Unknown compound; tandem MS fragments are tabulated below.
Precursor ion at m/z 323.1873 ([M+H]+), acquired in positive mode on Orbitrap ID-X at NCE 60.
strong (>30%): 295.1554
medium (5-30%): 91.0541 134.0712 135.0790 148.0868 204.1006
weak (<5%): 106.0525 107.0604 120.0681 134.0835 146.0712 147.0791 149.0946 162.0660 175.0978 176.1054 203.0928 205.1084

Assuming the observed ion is [M+H]+, M is 323.1873 - 1.0073 = 322.1800 Da.
Within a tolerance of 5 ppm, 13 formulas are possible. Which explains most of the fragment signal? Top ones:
C11H24ClFN8 +1.2 ppm, 78%
C19H22N4O +2.1 ppm, 100%
C11H23F5N4O +2.5 ppm, 58%
C9H20F2N10O +3.3 ppm, 83%
C19H30S2 +3.5 ppm, 53%
Result: C19H22N4O explains the most MS/MS signal at +2.1 ppm, RDBE 11.
Explained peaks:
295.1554 C17H19N4O+, loss of ethylene (C2H4)
204.1006 C10H12N4O+, loss of C9H11
149.0946 C8H11N3+, loss of C11H12NO
148.0868 C8H10N3+, loss of C11H13NO
135.0790 C7H9N3+, loss of C12H14NO
134.0712 C7H8N3+, loss of C12H15NO
91.0541 C7H7+, loss of C12H16N4O; benzyl/tropylium
Observed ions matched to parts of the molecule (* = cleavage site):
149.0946 *N(*)c1cc(C2CCC2)ncn1
148.0868 *N(*)c1cc(C2CCC2)ncn1
91.0541 *Cc1ccccc1
Verdict: O=C1CN(c2cc(C3CCC3)ncn2)CCN1Cc1ccccc1 (formula C19H22N4O).
